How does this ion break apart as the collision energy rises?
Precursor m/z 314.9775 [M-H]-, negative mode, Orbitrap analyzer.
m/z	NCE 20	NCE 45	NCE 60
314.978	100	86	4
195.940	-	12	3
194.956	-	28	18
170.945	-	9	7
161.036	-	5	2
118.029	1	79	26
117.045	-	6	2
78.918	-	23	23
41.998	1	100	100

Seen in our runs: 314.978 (C14H8BrN2O2-) tops the low-energy scan, 41.998 (CNO-) tops the high-energy scan.
1. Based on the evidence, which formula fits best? C14H9BrN2O2
2. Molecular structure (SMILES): O=c1[nH]c2ccccc2c(=O)n1-c1ccc(Br)cc1
